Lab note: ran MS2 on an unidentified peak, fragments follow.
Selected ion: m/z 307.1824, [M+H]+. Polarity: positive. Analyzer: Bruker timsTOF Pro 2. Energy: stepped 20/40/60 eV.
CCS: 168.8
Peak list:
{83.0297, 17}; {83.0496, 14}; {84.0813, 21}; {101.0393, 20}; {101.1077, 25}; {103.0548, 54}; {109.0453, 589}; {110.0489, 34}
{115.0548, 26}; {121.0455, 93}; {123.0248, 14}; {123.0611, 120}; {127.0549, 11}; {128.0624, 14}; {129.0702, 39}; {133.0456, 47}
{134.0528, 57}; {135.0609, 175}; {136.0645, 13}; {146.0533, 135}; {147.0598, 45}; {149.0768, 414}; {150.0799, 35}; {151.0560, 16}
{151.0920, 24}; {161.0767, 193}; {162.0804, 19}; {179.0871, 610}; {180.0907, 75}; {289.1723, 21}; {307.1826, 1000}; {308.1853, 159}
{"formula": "C17H23FN2O2", "smiles": "O=C(N1CCC(CN)C1)C1(c2cccc(F)c2)CCOCC1", "name": "1-{1-[4-(3-fluorophenyl)oxane-4-carbonyl]pyrrolidin-3-yl}methanamine"}
